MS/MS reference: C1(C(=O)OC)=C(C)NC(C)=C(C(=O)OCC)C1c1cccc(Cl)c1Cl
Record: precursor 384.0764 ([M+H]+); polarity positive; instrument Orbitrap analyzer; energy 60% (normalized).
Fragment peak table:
30-100%	243.044	278.013 [C14H10Cl2NO+]	208.991 [C11H7Cl2+]	242.037 [C14H9ClNO+]	99.043 [C5H7O2+]	67.017 [C4H3O+]	84.044 [C4H6NO+]	222.971 [C11H5Cl2O+]	215.049	244.052 [C14H11ClNO+]	202.018
